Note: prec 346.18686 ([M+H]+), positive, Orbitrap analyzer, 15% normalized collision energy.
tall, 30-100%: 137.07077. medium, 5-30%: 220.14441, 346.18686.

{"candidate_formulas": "C17H23N5O3 (-1.5 ppm), C14H29F2NO4S (+3.0 ppm), C10H29ClN7O2P (-3.8 ppm); 20 CHNOPSFCl formulas within 5 ppm", "formula": "C17H23N5O3", "fragments": "220.14441 C12H18N3O+; 137.07077 C7H9N2O+", "smiles": "COc1cncc(OC2CCCN(C(=O)c3c(C)nn(C)c3C)C2)n1"}
